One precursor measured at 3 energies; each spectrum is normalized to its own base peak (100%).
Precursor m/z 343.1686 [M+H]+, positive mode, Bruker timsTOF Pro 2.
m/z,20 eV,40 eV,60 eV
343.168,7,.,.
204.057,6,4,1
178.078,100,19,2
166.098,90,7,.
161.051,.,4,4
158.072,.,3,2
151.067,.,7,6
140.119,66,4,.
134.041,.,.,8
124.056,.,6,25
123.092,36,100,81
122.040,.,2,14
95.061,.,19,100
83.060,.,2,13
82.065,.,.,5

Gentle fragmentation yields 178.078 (C9H9FN3+) as the main ion, while stronger fragmentation makes 95.061 (C5H7N2+) the main ion.
1. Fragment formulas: 178.078 C9H9FN3+; 166.098 C8H12N3O+; 140.119 C7H14N3+; 123.092 C7H11N2+; 95.061 C5H7N2+; 83.060 C4H7N2+
2. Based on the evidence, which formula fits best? C17H19FN6O
3. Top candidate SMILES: Cc1cc(CC(C)NC(=O)Nc2cnn(-c3ccccc3F)c2)n[nH]1
4. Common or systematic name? 1-[1-(2-fluorophenyl)-1H-pyrazol-4-yl]-3-[1-(5-methyl-1H-pyrazol-3-yl)propan-2-yl]urea
